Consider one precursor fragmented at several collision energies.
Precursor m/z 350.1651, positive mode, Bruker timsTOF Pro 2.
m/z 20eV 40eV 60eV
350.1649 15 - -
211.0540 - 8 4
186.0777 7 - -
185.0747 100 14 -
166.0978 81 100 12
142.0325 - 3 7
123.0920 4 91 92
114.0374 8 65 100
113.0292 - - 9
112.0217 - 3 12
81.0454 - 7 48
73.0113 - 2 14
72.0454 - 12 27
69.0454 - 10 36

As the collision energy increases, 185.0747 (C8H13N2OS+) gives way to 114.0374 (C5H8NS+) as the dominant ion.
1. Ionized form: [M+H]+
2. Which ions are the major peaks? 185.0747 C8H13N2OS+; 166.0978 C8H12N3O+; 123.0920 C7H11N2+; 114.0374 C5H8NS+; 112.0217 C5H6NS+; 81.0454 C4H5N2+; 72.0454 C3H6NO+; 69.0454 C3H5N2+
3. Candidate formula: C16H23N5O2S
4. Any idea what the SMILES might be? Cc1csc(C2CN(C(=O)NCC(C)Cn3cccn3)CCO2)n1
